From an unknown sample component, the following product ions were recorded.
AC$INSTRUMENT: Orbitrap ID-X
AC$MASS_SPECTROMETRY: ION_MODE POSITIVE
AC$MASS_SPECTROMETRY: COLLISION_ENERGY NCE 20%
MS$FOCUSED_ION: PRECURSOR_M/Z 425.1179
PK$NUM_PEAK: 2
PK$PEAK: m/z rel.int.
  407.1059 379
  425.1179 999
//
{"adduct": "[M+H]+", "formula": "C19H21FN2O6S", "smiles": "CCOc1ccc(S(=O)(=O)Nc2cc(F)cc(N3CCOCC3)c2)cc1C(=O)O"}
